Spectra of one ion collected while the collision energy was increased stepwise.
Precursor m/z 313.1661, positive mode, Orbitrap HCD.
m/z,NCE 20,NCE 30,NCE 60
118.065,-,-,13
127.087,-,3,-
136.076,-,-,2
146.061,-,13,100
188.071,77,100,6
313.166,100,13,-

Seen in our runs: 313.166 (C17H21N4O2+) tops the low-energy scan, 146.061 (C9H8NO+) tops the high-energy scan.
- Which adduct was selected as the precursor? [M+H]+
- Label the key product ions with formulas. 188.071 C11H10NO2+; 146.061 C9H8NO+; 118.065 C8H8N+
- Molecular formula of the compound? C17H20N4O2
- Structure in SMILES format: c1(C)nn(C)c(NC(=O)c2ccc3c(c2)CCN3C(C)=O)c1C
